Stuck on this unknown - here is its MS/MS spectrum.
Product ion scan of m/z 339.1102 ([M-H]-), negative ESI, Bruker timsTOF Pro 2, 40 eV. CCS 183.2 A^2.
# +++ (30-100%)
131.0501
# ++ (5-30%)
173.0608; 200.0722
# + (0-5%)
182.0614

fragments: 200.0722 C12H10NO2-; 173.0608 C11H9O2-; 131.0501 C9H7O-
formula: C17H16N4O4
smiles: Cc1cccc2c(C(=O)N3Cc4nnc(C)n4CC3C(=O)O)coc12
